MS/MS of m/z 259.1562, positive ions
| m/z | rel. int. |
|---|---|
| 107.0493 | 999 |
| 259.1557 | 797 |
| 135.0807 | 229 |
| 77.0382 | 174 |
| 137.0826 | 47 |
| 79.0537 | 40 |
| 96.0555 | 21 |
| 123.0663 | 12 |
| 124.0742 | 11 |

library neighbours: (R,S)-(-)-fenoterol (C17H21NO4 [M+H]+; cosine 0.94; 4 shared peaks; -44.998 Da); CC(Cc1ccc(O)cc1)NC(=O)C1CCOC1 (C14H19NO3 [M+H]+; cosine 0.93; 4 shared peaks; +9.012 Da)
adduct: [M+H]+
candidate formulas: C14H18N4O (+3.3 ppm), C8H20F2N4O3 (-5.5 ppm), C9H18F4N4 (+8.4 ppm), C11H22N4OS (-9.7 ppm); 11 CHNOPSFCl formulas within 10 ppm
formula: C14H18N4O
fragments: 137.0826 C6H9N4+; 135.0807 C9H11O+; 107.0493 C7H7O+; 79.0537 C6H7+; 77.0382 C6H5+
diagnostic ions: 107.0493 = hydroxybenzyl, 77.0382 = phenyl
smiles: CCOc1ccc(CN2CCn3cnnc3C2)cc1
instrument: Bruker timsTOF Pro 2
collision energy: stepped 20/40/60 eV
ccs: 166.5
